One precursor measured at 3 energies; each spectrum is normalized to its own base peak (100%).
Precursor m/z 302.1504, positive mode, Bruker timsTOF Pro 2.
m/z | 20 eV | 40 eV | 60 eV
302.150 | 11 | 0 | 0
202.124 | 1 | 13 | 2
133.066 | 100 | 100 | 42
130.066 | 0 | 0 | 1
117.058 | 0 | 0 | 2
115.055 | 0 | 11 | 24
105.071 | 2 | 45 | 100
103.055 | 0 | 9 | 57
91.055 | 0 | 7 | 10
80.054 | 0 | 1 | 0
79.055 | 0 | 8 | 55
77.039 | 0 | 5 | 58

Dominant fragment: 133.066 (C9H9O+) at low energy, 105.071 (C8H9+) at high energy.
ADDUCT: [M+H]+
FORMULA: C16H19N3O3
SMILES: CCc1ccccc1C(=O)NC1COCC1Oc1cn[nH]c1
